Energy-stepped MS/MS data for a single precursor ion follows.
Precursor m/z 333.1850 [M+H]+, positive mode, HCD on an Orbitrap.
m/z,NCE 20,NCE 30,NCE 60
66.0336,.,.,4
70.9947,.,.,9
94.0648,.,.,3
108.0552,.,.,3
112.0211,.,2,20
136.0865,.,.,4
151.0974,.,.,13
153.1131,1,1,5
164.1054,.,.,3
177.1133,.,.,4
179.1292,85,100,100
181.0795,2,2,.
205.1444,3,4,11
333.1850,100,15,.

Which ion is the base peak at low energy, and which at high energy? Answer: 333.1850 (C16H25N6S+) and 179.1292 (C9H15N4+), respectively.
{"formula": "C16H24N6S", "smiles": "CCNc1cc(C)nc(N2CCN(Cc3csc(C)n3)CC2)n1"}
